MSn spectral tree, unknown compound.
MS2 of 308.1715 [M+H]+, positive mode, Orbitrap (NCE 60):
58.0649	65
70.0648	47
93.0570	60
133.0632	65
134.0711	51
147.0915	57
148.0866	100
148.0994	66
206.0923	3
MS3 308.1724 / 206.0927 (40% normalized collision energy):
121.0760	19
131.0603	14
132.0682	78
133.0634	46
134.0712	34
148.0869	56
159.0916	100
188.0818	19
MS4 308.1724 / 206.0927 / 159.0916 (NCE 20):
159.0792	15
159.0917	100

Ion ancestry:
C14H22N5O3+, minus C4H10N2O gives C10H12N3O2+, minus HNO2 gives C10H11N2+
Formula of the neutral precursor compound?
C14H21N5O3
Annotation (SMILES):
CNC(=O)CN1CCCN(c2nccc(C)c2[N+](=O)[O-])CC1
